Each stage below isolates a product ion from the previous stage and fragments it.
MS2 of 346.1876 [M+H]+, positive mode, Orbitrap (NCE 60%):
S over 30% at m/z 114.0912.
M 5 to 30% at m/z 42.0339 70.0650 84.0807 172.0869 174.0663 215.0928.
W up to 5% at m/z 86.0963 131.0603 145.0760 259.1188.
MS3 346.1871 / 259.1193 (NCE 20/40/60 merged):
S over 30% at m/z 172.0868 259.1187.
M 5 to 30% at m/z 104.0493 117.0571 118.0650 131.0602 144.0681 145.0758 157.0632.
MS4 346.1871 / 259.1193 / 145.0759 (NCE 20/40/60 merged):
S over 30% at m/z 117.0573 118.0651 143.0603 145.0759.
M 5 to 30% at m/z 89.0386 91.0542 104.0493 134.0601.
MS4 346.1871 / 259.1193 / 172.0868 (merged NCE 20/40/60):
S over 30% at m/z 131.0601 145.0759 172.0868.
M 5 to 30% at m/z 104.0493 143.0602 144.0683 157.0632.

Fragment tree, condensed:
C17H24N5O3+, minus C4H9NO gives C13H15N4O2+, minus C4H6N2O2 gives C9H9N2+
C17H24N5O3+, minus C4H9NO gives C13H15N4O2+, minus C3H5NO2 gives C10H10N3+
What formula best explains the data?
C17H23N5O3
Inferred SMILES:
Cn1cc(-c2cc(CNC(=O)OCCN3CCOCC3)ccn2)cn1
